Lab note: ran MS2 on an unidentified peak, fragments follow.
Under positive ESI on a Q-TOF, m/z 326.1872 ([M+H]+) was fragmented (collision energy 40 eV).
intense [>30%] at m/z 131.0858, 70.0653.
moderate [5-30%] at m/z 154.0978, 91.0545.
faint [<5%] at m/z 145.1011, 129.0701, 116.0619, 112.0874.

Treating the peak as [M+H]+ leaves a neutral of 326.1872 - 1.0073 = 325.1799 Da.
Candidate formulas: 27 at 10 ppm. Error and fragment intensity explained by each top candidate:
C12H23N9S +0.6 ppm, 100%
C19H23N3O2 +2.8 ppm, 100%
C14H24ClN7 +5.4 ppm, 100%
Coverage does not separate C19H23N3O2 from C12H23N9S; the formula is C19H23N3O2 (+2.8 ppm, RDBE 10).
Product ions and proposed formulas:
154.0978 C7H12N3O+, loss of C12H12O
131.0858 C10H11+, loss of C9H13N3O2
91.0545 C7H7+, loss of C12H17N3O2; benzyl/tropylium
70.0653 C4H8N+, loss of C15H16N2O2; pyrrolinium (proline/pyrrolidine immonium)
Spectrum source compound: Cc1nc(C2CCCN2C(=O)CC2CCCc3ccccc32)no1, C19H23N3O2.
Similar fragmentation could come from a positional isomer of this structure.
